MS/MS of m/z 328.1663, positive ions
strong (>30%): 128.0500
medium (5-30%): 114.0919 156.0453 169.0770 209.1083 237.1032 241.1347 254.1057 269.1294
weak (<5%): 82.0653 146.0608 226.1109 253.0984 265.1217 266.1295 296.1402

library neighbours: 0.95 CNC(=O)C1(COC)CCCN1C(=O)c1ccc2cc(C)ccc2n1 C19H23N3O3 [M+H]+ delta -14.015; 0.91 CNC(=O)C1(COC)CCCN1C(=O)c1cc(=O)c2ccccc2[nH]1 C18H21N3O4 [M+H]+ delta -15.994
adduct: [M+H]+
neutral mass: 327.1583
candidate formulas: C15H22FN3O4 (-1.3 ppm), C18H21N3O3 (+2.2 ppm), C17H26ClNO3 (-3.4 ppm), C15H25ClF3NO (+4.1 ppm), C15H22F5NO (-9.6 ppm); 36 CHNOPSFCl formulas within 10 ppm
formula: C18H21N3O3
neutral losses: C3H5NO2 (a serine residue) to 241.1347
groups: amide, methoxy, benzene ring, pyridine, pyrrolidine
name: 2-(methoxymethyl)-N-methyl-1-(quinoline-2-carbonyl)pyrrolidine-2-carboxamide
smiles: CNC(=O)C1(COC)CCCN1C(=O)c1ccc2ccccc2n1
instrument: Bruker timsTOF Pro 2
collision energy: 40 eV
ccs: 173.4
